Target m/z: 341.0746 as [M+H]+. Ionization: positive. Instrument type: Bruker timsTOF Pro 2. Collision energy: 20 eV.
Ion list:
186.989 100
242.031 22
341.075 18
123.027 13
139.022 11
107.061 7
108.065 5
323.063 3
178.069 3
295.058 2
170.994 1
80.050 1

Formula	C13H16N4O3S2
Groups	alcohol, sulfonamide, thioether, benzene ring
Smiles	CSc1ccc(S(=O)(=O)N2CC(n3cc(CO)nn3)C2)cc1
Name	(1-{1-[4-(methylsulfanyl)benzenesulfonyl]azetidin-3-yl}-1H-1,2,3-triazol-4-yl)methanol
